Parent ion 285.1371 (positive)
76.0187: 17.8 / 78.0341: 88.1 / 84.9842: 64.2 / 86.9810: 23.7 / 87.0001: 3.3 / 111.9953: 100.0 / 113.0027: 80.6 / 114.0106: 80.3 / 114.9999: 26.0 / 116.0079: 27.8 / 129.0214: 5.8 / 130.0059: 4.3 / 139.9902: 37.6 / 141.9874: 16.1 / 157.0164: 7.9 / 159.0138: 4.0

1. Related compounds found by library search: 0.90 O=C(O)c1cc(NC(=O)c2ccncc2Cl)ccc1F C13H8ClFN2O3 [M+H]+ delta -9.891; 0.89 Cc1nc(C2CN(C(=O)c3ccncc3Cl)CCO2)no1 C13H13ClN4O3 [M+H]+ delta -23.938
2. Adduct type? [M+H]+
3. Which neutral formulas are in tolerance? C14H21ClN2O2 (+2.4 ppm), C12H20N4O2S (-3.1 ppm), C11H25ClN2O2S (-9.5 ppm); 26 CHNOPSFCl formulas within 10 ppm
4. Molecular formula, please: C14H21ClN2O2
5. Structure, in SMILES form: O=C(NCC(CC)(CC)CCO)c1ccncc1Cl
6. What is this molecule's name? 3-chloro-N-(2,2-diethyl-4-hydroxybutyl)pyridine-4-carboxamide
7. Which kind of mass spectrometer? Bruker timsTOF Pro 2
8. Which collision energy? 60 eV
9. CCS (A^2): 172.0
